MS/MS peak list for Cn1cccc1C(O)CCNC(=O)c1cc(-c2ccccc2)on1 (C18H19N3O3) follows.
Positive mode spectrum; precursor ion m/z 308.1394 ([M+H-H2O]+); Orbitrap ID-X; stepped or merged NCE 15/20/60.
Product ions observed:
42.0337 [12] C2H4N+
79.0538 [8] C6H7+
120.0804 [100] C8H10N+
227.0816 [3] C13H11N2O2+
